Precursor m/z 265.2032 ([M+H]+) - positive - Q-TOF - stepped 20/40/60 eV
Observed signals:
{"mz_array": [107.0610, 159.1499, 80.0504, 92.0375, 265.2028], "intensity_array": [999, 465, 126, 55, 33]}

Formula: C14H24N4O
Rdbe: 5
Groups: alcohol, tertiary amine, aniline nitrogen, pyridine, piperazine
Smiles: C(C(C)O)N1CCN(Cc2ccc(N)nc2)CC1C
